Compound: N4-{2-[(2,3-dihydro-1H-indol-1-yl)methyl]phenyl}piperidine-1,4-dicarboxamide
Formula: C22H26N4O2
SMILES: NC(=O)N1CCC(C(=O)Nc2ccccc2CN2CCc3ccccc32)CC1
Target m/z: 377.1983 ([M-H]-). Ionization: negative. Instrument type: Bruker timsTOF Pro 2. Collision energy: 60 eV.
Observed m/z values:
92.051 4 C6H6N-
116.051 100 C8H6N-
118.067 42 C8H8N-
132.046 63 C8H6NO-
201.103 6 C12H13N2O-
215.118 5 C13H15N2O-
